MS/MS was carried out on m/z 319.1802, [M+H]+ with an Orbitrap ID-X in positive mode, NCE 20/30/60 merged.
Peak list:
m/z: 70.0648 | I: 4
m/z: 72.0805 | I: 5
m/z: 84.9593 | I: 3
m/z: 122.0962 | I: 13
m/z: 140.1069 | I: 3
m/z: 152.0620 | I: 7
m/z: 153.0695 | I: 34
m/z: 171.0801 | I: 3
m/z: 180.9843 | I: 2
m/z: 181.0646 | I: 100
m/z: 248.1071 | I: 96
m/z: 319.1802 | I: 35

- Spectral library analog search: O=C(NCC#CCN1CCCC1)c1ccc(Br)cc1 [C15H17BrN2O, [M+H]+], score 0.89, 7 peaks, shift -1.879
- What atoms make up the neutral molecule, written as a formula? C21H22N2O
- Which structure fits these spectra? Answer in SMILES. O=C(NCC#CCN1CCCC1)c1ccc(-c2ccccc2)cc1
